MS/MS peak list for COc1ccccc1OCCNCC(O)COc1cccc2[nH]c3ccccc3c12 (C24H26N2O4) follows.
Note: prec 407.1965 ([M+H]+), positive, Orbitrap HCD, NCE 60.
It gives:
44.049 (11) <C2H6N+>
56.049 (83) <C3H6N+>
82.065 (10) <C5H8N+>
84.080 (8) <C5H10N+>
95.049 (10) <C6H7O+>
100.075 (100) <C5H10NO+>
168.081 (9) <C12H10N+>
183.068 (10) <C12H9NO+>
184.076 (14) <C12H10NO+>
194.097 (55) <C14H12N+>
196.076 (10) <C13H10NO+>
222.092 (14) <C15H12NO+>
